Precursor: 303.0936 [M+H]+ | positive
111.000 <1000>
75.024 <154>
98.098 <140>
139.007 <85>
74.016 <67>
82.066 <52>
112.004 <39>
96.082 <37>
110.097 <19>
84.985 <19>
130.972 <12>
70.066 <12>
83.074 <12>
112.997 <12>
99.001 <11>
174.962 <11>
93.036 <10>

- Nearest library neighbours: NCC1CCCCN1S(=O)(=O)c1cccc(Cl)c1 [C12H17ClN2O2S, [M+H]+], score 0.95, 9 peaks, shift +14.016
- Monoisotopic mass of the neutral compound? 302.0856
- Which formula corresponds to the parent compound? C13H19ClN2O2S
- Connectivity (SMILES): CC1CCCN(S(=O)(=O)c2ccccc2Cl)C1CN
- Instrument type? Bruker timsTOF Pro 2
- Collision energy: 60 eV
- CCS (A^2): 165.4
